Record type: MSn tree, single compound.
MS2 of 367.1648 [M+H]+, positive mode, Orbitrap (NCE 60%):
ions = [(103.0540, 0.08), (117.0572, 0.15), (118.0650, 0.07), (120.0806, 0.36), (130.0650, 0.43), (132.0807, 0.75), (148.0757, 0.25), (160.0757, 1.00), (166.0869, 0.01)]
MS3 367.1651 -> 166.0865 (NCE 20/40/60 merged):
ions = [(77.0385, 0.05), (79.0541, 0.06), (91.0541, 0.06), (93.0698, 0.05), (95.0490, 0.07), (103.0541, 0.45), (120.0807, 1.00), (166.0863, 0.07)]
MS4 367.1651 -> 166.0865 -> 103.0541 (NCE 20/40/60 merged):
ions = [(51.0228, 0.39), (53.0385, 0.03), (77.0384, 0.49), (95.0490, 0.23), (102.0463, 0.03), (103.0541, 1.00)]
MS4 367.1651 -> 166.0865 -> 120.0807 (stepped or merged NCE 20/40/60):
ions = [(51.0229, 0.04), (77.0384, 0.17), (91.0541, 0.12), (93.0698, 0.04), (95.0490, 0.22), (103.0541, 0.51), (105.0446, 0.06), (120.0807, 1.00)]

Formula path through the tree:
C21H23N2O4+ -(C12H11NO2)-> C9H12NO2+ -(CH5NO2)-> C8H7+
C21H23N2O4+ -(C12H11NO2)-> C9H12NO2+ -(CH2O2)-> C8H10N+
FORMULA: C21H22N2O4
SMILES: COc1cccc2ccn(CCC(=O)NC(Cc3ccccc3)C(=O)O)c12
NAME: EiM08-13459
